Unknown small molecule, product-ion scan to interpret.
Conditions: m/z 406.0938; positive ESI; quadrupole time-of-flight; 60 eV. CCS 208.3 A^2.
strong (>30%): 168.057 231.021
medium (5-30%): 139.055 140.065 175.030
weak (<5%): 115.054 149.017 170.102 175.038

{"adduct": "[M+Na]+", "formula": "C20H18ClN3O3", "smiles": "c1nc(C2CCCCN2C(=O)c2ccc(Oc3cccc(Cl)c3)cc2)no1", "name": "1-[4-(3-chlorophenoxy)benzoyl]-2-(1,2,4-oxadiazol-3-yl)piperidine"}
